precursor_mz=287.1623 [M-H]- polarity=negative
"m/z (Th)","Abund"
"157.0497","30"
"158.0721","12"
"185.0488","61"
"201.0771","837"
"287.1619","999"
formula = C14H20N6O
fragments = 201.0771 C10H9N4O-
smiles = CC(C)c1nnc2ccc(NC(=O)N3CCC(N)C3)cn12
instrument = Bruker timsTOF Pro 2
collision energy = 20/40/60 eV combined
ccs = 176.7
